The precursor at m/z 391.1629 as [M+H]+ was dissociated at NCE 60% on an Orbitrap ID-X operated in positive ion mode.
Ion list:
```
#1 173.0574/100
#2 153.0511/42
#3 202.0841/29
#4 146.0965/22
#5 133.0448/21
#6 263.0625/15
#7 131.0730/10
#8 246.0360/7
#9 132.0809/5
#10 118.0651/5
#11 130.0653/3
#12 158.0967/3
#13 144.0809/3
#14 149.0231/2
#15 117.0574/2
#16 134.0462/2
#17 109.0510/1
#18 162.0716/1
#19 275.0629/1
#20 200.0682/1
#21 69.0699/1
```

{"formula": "C21H21F3N2O2", "groups": "tertiary amine; carbamate; benzene ring; piperidine; trifluoromethyl", "smiles": "O=C1Nc2ccccc2C2(CCN(CCc3ccc(C(F)(F)F)cc3)CC2)O1"}
